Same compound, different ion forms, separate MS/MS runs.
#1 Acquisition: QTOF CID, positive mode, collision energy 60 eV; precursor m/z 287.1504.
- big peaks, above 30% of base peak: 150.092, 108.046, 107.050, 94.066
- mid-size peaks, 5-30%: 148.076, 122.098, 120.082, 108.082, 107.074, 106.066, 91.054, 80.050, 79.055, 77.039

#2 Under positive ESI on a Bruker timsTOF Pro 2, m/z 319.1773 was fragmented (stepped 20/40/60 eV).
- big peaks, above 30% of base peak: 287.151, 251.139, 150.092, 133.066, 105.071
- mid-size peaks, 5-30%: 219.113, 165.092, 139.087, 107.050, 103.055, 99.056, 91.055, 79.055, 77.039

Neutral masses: 318.1693 from 287.1504 as [M+H-CH3OH]+; 318.1700 from 319.1773 as [M+H]+.
FORMULA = C16H22N4O3
FRAGMENTS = from the [M+H-CH3OH]+ precursor, 150.092 C9H12NO+, 122.098 C8H12N+, 108.046 C6H6NO+, 107.050 C7H7O+, 94.066 C6H8N+
SMILES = COCc1ccc(C2CCCN2C(=O)NCCn2ccnc2)o1
